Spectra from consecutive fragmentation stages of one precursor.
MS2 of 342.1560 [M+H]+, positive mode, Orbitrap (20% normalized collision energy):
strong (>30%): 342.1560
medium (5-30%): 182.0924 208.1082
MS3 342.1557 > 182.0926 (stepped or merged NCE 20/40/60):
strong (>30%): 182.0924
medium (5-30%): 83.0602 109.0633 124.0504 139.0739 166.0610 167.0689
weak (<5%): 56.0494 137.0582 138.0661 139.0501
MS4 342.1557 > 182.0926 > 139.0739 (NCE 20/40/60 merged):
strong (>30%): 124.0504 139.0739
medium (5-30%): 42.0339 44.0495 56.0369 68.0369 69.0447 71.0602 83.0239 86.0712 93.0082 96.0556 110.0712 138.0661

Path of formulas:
C17H20N5O3+ -(C9H8N2O)-> C8H12N3O2+ -(C2H3O)-> C6H9N3O+
Question: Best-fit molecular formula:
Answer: C17H19N5O3
Question: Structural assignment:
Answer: COc1cc(OC)nc(N2CCN(c3nc4ccccc4o3)CC2)n1
